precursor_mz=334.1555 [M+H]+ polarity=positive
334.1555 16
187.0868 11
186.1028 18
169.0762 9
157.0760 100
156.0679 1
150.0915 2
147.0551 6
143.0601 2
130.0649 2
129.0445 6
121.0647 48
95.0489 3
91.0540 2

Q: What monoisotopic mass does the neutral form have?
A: 333.1477
Q: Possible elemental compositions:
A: C14H24ClF4NO (-0.1 ppm), C20H19N3O2 (+1.5 ppm), C10H20FN9OS (-4.0 ppm), C15H20ClN7 (+4.1 ppm), C10H26ClFN5O2P (-4.3 ppm); 25 CHNOPSFCl formulas within 5 ppm
Q: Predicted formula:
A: C20H19N3O2
Q: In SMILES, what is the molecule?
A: C(C(=O)N1CC(c2cnc3ccccc3n2)C1)c1ccc(OC)cc1
Q: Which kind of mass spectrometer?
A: Orbitrap ID-X
Q: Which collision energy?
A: NCE 20/30/60 merged
